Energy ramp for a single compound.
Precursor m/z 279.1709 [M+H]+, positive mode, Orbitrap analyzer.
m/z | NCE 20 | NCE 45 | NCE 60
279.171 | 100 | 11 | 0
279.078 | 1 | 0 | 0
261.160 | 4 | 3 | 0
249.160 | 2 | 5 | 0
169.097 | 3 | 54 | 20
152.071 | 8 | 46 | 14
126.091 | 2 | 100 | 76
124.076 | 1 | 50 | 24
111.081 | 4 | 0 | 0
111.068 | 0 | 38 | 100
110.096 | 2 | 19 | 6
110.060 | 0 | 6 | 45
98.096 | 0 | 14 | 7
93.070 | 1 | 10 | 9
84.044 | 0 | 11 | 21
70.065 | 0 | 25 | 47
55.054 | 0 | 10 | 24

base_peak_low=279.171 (C15H23N2O3+); base_peak_high=111.068 (C6H9NO+)
{"formula": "C15H22N2O3", "smiles": "Cc1nc(C(C)C)oc1C(=O)NC1CCOC1C1CC1"}
